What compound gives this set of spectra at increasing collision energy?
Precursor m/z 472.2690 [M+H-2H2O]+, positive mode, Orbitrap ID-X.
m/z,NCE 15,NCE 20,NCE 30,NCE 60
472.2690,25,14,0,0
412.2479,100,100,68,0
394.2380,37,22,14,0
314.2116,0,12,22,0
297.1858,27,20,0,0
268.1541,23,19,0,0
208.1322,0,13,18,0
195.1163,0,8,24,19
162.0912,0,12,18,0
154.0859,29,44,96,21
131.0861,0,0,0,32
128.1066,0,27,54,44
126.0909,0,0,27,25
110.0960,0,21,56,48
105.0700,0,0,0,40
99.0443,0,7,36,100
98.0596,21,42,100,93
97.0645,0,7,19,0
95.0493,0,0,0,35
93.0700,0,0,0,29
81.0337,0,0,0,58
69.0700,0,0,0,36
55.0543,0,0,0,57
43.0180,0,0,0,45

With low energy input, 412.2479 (C25H34NO4+) is the prominent product ion; with high energy input, 99.0443 (C5H7O2+) is.
{"fragments": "412.2479 C25H34NO4+; 394.2380 C25H32NO3+; 314.2116 C20H28NO2+; 297.1858 C20H25O2+; 268.1541 C14H22NO4+; 208.1322 C12H18NO2+; 195.1163 C15H15+; 162.0912 C10H12NO+", "formula": "C27H41NO8", "class": "Lipids and lipid-like molecules > Fatty Acyls", "np_class": "Fatty acids / Fatty amides", "smiles": "CC(=O)OC(C)C=CC(=O)NC1CC(C)C(CC=C(C)C=CC2OC(C)(O)CC3(CO3)C2O)OC1C"}
